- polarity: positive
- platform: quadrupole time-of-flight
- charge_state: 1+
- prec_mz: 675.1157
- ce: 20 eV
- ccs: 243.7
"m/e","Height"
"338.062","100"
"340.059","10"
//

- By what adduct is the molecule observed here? [2M+H]+
- Elemental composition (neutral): C16H16ClNO3S
- Formula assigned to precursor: C32H33Cl2N2O6S2+
- Determine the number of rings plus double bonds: 9
